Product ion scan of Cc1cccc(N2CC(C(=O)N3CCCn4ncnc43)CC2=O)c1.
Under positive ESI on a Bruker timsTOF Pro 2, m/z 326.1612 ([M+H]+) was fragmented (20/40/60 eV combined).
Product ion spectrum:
91.055 = 19 | 120.081 = 57 | 125.083 = 100 | 179.093 = 74 | 191.093 = 20 | 202.087 = 35 | 207.088 = 39 | 326.162 = 64
CCS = 182.9
